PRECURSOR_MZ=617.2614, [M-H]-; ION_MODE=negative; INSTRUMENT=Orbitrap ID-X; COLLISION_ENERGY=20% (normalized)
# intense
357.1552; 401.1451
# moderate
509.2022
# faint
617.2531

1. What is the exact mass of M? 618.2690
2. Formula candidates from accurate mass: C33H38N4O8 (-0.5 ppm), C26H40F6N4O4S (+2.0 ppm), C24H48F5N2O4PS2 (-4.3 ppm); 326 CHNOPSFCl formulas within 5 ppm
3. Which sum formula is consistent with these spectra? C33H38N4O8
4. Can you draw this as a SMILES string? O=C(NC(CCC(=O)NCCCCC(NC(=O)OCc1ccccc1)C(=O)Nc1ccccc1)C(=O)O)OCc1ccccc1
